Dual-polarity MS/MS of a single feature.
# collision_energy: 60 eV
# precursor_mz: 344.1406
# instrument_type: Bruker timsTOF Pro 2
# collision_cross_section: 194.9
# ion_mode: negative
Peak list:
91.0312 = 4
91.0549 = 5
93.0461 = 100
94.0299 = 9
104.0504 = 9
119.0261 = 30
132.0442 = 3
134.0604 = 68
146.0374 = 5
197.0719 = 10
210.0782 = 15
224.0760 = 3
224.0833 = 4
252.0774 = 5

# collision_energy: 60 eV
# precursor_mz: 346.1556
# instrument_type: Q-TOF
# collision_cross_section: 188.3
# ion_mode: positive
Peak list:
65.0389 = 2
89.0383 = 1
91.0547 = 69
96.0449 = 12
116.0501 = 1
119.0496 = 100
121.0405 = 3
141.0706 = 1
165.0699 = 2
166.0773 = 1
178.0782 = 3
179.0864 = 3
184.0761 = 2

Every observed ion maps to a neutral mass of 345.1479 from 344.1406 as [M-H]-; 345.1483 from 346.1556 as [M+H]+.
Q: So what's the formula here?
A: C21H19N3O2
Q: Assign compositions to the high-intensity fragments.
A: from the [M-H]- precursor, 210.0782 C13H10N2O-, 197.0719 C12H9N2O-, 134.0604 C8H8NO-, 119.0261 C6H3N2O-, 93.0461 C5H5N2-
Q: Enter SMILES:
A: c1cccc(C)c1C(=O)NCc1cccc(C(=O)Nc2ccncc2)c1
